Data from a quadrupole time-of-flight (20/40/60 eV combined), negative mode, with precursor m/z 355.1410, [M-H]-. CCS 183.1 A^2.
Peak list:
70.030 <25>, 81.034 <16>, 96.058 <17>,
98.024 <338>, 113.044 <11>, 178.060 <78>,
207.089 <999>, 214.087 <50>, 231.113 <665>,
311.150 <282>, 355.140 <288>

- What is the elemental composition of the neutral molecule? C18H20N4O4
- SMILES: Cc1ccc(CN2CC(C(=O)Nc3ccn(CC(=O)O)n3)CC2=O)cc1
